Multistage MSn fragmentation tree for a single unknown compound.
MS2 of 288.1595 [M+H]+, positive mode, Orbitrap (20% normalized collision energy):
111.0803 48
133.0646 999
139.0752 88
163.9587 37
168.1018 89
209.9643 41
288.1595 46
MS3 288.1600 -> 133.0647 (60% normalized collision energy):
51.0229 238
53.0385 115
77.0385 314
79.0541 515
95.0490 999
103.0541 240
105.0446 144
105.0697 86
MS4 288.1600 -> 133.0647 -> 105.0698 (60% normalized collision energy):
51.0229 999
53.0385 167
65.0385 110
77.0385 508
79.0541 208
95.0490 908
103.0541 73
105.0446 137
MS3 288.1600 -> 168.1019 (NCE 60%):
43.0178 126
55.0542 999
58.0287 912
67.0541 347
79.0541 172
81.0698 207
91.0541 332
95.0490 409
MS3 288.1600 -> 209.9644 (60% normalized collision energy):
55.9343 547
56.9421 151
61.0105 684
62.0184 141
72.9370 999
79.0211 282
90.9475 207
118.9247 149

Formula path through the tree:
C17H22NO3+ -(C8H13NO2)-> C9H9O+ -(CO)-> C8H9+
C17H22NO3+ -(C8H8O)-> C9H14NO2+
Q: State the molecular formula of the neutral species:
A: C17H21NO3
Q: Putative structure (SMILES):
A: O1CCc2cccc(CNC(=O)C34CCCC3OCC4)c21
